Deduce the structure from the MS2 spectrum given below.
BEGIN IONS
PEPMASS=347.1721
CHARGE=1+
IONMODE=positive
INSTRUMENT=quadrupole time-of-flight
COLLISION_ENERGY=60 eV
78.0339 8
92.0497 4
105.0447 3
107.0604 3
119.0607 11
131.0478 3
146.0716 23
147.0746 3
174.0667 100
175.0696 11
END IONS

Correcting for [M+H]+, the parent compound comes out at 347.1721 - 1.0073 = 346.1648 Da.
54 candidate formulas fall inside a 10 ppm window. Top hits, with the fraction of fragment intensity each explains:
C17H22N4O4 +2.1 ppm, 100%
C15H27N2O5P -2.7 ppm, 98%
C17H22F4N2O -5.8 ppm, 100%
C17H25ClF2N2O +7.2 ppm, 98%
Fragment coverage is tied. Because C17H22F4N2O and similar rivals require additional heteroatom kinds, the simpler C17H22N4O4 is chosen (+2.1 ppm; RDBE 9).
Formulas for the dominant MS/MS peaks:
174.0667 C9H8N3O+, loss of C8H15NO3
146.0716 C8H8N3+, loss of C9H15NO4
92.0497 C6H6N+, loss of C11H17N3O4
78.0339 C5H4N+, loss of C12H19N3O4
Which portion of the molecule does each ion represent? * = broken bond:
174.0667 *C(=O)c1cnn2c(C)cc(C)nc12
146.0716 *c1cnn2c(C)cc(C)nc12
Our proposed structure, COCC1(C(=O)O)CCCN(C(=O)c2cnn3c(C)cc(C)nc23)C1, matches the formula C17H22N4O4.
